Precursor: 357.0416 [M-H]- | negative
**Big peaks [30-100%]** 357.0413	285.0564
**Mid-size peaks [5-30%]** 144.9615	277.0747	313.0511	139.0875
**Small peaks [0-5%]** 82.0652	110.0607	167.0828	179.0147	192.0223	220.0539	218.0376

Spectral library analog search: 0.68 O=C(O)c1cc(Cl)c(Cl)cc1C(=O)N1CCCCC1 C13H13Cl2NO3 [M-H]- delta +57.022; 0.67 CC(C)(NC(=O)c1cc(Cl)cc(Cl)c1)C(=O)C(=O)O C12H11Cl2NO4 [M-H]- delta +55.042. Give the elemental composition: C15H16Cl2N2O4. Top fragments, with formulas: 313.0511 C14H15Cl2N2O2-; 285.0564 C13H15Cl2N2O-; 277.0747 C14H14ClN2O2-; 167.0828 C8H11N2O2-; 144.9615 C6H3Cl2-; 139.0875 C7H11N2O-; 110.0607 C6H8NO-; 82.0652 C5H8N-. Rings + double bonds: 8. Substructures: carboxylic acid, amide, benzene ring, piperidine, aryl chloride. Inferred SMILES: CNC(=O)C1CCC(C(=O)O)N(C(=O)c2cc(Cl)ccc2Cl)C1. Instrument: Bruker timsTOF Pro 2. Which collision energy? 20/40/60 eV combined. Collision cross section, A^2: 178.0.
